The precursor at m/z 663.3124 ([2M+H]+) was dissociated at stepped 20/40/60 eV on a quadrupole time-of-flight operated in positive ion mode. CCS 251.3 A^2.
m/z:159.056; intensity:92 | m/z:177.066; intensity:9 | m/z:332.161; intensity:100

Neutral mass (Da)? 331.1532
Formula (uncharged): C17H21N3O4
Precursor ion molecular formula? C34H43N6O8+
Annotated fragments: 332.161 C17H22N3O4+, 159.056 C9H7N2O+
Anyone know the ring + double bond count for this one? 9
SMILES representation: Cn1cnc2cc(C(=O)N(CCC(=O)O)CC3CCCO3)ccc21
